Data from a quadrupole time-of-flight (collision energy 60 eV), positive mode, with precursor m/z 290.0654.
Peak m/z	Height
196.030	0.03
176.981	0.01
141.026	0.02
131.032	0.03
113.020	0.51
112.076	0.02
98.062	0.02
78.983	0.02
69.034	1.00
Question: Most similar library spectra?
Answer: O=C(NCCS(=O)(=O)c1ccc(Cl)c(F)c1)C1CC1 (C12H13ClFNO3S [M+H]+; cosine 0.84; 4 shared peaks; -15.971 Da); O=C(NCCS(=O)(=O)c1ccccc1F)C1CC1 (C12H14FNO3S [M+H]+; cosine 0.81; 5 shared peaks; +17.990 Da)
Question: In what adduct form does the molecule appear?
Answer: [M+H]+
Question: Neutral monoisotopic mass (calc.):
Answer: 289.0584
Question: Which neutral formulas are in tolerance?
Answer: C12H13F2NO3S (-1.0 ppm), C8H9F2N7OS (+8.3 ppm), C10H15N3O3S2 (+9.1 ppm); 44 CHNOPSFCl formulas within 10 ppm
Question: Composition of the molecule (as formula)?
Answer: C12H13F2NO3S
Question: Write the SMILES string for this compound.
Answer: O=C(NCCS(=O)(=O)c1ccc(F)c(F)c1)C1CC1
